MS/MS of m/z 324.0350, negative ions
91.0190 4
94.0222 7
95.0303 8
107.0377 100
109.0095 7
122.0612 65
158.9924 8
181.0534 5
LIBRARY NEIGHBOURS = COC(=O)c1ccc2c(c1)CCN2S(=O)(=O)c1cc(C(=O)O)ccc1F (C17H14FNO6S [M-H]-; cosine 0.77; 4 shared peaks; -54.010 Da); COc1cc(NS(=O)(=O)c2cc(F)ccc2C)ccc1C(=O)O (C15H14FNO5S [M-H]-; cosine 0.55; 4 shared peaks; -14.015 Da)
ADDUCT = [M-H]-
CANDIDATE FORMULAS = C18H7N5S (+0.2 ppm), C14H12FNO5S (+0.8 ppm), C10H17ClN3O3PS (+1.8 ppm); 42 CHNOPSFCl formulas within 5 ppm
FORMULA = C14H12FNO5S
FRAGMENTS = 122.0612 C7H8NO-; 107.0377 C6H5NO-; 95.0303 C6H4F-
SMILES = COc1ccccc1NS(=O)(=O)c1cc(C(=O)O)ccc1F
INSTRUMENT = Orbitrap ID-X
COLLISION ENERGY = 60% (normalized)
